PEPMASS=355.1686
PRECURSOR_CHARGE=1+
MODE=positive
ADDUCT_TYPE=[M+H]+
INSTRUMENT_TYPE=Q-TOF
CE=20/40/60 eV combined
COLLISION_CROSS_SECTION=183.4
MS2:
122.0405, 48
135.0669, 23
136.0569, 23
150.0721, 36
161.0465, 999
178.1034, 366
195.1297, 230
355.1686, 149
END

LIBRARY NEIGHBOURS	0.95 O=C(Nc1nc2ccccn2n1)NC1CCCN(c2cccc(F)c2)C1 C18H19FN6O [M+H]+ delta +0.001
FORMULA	C18H19FN6O
FRAGMENTS	195.1297 C11H16FN2+; 178.1034 C11H13FN+; 161.0465 C7H5N4O+
RDBE	12
GROUPS	aniline nitrogen; urea; benzene ring; pyridine; piperidine; aryl fluoride
SMILES	N(C(=O)NC1CCCN(c2ccccc2F)C1)c1nc2ccccn2n1
